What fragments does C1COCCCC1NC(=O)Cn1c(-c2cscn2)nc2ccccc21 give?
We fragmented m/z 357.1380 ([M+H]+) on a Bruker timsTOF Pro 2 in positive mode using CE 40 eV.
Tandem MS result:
(187.0334,4.2);(202.0443,18.0) <C10H8N3S+>;(214.0441,100.0) <C11H8N3S+>;(242.0387,6.4) <C12H8N3OS+>;(259.0661,5.0) <C12H11N4OS+>;(357.1387,8.1) <C18H21N4O2S+>
